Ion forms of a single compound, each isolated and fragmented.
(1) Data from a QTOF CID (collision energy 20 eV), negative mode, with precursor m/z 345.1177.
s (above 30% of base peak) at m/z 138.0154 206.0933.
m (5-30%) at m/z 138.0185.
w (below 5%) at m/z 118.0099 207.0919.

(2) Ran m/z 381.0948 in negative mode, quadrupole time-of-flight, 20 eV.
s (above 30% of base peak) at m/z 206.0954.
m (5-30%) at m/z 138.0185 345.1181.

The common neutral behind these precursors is 346.1250 from 345.1177 as [M-H]-; 346.1254 from 381.0948 as [M+Cl]-.
1. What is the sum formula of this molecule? C17H16F2N4O2
2. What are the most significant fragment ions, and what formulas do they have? from the [M+Cl]- precursor, 345.1181 C17H15F2N4O2-, 206.0954 C10H12N3O2-
3. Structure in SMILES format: N#Cc1cc(F)c(C(=O)NCC2CCCOC2c2ccn[nH]2)c(F)c1
